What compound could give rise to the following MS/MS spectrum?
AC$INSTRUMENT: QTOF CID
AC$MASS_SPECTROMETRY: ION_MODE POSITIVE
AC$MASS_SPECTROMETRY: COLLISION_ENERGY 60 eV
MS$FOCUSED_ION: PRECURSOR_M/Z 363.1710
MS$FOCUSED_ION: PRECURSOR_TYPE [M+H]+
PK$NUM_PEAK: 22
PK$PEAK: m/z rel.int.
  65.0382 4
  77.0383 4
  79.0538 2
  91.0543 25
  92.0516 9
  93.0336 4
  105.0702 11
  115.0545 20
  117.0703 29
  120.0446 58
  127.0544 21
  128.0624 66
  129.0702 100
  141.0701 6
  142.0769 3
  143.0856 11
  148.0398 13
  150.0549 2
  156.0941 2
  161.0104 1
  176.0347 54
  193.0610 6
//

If [M+H]+ is correct, the neutral compound is 363.1710 - 1.0073 = 362.1637 Da.
Of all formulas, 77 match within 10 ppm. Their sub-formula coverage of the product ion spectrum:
C17H25F3N2OS -0.7 ppm, 85%
C19H23FN2O4 -1.3 ppm, 95%
C22H22N2O3 +1.9 ppm, 95%
C17H23ClN6O +4.2 ppm, 83%
Result: C22H22N2O3 (+1.9 ppm, RDBE 13). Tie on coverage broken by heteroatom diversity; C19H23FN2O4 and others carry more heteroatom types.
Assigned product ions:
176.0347 C9H6NO3+, loss of C13H17N
129.0702 C10H9+, loss of C12H14N2O3
128.0624 C10H8+, loss of C12H15N2O3
120.0446 C7H6NO+, loss of C15H17NO2
117.0703 C9H9+, loss of C13H14N2O3
Structural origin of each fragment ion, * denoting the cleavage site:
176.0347 *C(=O)c1cccc2c1oc(=O)n2C
Pretty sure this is 3-methyl-2-oxo-N-{tricyclo[8.2.1.0,3,8]trideca-3,5,7-trien-13-yl}-2,3-dihydro-1,3-benzoxazole-7-carboxamide, C22H22N2O3, SMILES Cn1c(=O)oc2c(C(=O)NC3C4CCC3Cc3ccccc3C4)cccc21.
